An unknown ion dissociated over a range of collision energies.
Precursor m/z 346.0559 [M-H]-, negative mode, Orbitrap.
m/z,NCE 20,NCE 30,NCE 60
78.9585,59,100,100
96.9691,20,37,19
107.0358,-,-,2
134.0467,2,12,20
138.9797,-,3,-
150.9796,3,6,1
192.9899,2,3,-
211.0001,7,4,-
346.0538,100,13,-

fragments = 134.0467 C5H4N5-, 96.9691 H2O4P-, 78.9585 O3P-
formula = C10H14N5O7P
class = Purine ribonucleotides
smiles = Nc1ncnc2c1ncn2C1OC(COP(=O)(O)O)C(O)C1O
name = 5'-adenylic acid
